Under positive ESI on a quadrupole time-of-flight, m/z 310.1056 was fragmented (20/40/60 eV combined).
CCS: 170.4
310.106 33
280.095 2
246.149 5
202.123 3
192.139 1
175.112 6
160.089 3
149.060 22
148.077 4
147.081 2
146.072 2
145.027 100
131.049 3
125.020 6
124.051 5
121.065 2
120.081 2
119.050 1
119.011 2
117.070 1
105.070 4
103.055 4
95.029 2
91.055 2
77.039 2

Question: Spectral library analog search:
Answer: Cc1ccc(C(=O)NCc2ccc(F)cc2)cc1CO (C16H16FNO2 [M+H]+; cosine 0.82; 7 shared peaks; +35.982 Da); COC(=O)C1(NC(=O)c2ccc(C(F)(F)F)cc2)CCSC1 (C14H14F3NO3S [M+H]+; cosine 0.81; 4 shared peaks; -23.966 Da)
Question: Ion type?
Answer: [M+H]+
Question: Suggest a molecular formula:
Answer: C16H14F3NO2
Question: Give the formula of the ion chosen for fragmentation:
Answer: C16H15F3NO2+
Question: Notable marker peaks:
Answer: 91.055 = benzyl/tropylium, 77.039 = phenyl
Question: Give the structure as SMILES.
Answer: Cc1ccc(C(=O)NCc2c(F)cc(F)cc2F)cc1CO
